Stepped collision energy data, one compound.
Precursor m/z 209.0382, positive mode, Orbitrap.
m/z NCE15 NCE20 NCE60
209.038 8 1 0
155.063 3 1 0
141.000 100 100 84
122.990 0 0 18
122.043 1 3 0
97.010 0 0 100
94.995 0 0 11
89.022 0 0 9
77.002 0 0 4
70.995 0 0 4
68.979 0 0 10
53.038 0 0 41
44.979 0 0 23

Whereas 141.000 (C6H5O2S+) is the most intense fragment under gentle conditions, 97.010 (C5H5S+) prevails under harsh ones.
{"adduct": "[M+H]+", "fragments": "141.000 C6H5O2S+; 122.990 C6H3OS+; 97.010 C5H5S+; 94.995 C5H3S+", "formula": "C9H8N2O2S", "smiles": "n1(Cc2csc(C(=O)O)c2)cccn1"}
